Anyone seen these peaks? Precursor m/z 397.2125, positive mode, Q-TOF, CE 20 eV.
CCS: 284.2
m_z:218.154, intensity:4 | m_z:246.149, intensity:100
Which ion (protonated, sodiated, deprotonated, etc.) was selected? [M+H]+. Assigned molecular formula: C23H28N2O4. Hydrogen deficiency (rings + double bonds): 11. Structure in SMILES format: CCN(CC(=O)Nc1ccc2c(c1)OCCO2)C(=O)CCc1ccc(C)cc1C. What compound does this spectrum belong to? N-{[(2,3-dihydro-1,4-benzodioxin-6-yl)carbamoyl]methyl}-3-(2,4-dimethylphenyl)-N-ethylpropanamide.
